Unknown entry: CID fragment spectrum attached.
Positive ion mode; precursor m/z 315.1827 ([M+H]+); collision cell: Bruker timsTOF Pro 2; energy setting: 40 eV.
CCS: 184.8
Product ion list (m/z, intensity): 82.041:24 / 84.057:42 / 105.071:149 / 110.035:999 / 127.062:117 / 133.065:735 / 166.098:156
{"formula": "C17H22N4O2", "name": "1-(4-hydroxy-2,3-dihydro-1H-inden-1-yl)-3-[1-(2-methylpropyl)-1H-pyrazol-4-yl]urea", "smiles": "N(C(=O)Nc1cnn(CC(C)C)c1)C1CCc2c(O)cccc21"}
